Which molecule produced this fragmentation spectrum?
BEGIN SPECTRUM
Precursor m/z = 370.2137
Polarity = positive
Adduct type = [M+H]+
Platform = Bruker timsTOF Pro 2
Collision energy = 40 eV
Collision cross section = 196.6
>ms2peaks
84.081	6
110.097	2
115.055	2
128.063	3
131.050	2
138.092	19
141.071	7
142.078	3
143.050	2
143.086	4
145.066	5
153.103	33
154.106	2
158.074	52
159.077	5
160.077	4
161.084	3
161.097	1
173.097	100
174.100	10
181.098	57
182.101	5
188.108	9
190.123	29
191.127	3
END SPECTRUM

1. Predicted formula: C21H27N3O3
2. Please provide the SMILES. COc1ccc2c(c1)C1(CC1)CN(C(=O)NC1CC3CCCCN3C1=O)C2
